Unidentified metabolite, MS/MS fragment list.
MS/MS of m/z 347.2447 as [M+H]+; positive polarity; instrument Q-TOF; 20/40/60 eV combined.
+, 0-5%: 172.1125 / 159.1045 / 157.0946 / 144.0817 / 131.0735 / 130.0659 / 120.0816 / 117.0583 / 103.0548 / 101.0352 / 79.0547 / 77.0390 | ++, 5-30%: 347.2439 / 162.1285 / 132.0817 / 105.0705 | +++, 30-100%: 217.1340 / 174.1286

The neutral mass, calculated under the [M+H]+ assumption, is 347.2447 - 1.0073 = 346.2374 Da.
17 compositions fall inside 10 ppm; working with C19H30N4O2 (+1.6 ppm; RDBE 7).
Fragment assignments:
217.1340 C13H17N2O+, loss of C6H14N2O
174.1286 C12H16N+, loss of C7H15N3O2
162.1285 C11H16N+, loss of C8H15N3O2
132.0817 C9H10N+, loss of C10H21N3O2
105.0705 C8H9+, loss of C11H22N4O2
These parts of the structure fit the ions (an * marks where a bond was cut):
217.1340 *C(=O)NCc1ccc(C)cc1N1CCCC1
174.1286 *Cc1ccc(C)cc1N1CCCC1
162.1285 *c1ccc(C)cc1N1CCCC1
105.0705 *Cc1ccc(C)cc1*
The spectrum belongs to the C19H30N4O2 compound Cc1ccc(CNC(=O)NCC(=O)NC(C)(C)C)c(N2CCCC2)c1.
